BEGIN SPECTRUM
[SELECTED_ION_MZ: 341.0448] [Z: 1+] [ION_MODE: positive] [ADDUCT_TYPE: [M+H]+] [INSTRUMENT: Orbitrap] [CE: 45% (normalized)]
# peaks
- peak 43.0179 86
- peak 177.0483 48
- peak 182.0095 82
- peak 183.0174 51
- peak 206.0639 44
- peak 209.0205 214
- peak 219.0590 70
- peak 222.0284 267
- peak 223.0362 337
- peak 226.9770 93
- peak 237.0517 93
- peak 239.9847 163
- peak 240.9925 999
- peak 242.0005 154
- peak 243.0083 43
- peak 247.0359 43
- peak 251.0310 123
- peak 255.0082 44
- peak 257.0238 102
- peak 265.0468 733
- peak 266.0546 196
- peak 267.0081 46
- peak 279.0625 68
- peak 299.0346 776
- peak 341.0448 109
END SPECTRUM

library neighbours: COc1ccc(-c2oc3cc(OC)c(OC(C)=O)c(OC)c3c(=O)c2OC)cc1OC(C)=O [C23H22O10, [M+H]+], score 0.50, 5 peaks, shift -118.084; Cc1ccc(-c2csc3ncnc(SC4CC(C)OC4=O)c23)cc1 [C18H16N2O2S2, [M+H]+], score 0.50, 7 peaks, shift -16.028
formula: C14H16N2O2S3
precursor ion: C14H17N2O2S3+
smiles: CC(=O)CSc1nc(SCC(C)=O)c2c(C)c(C)sc2n1
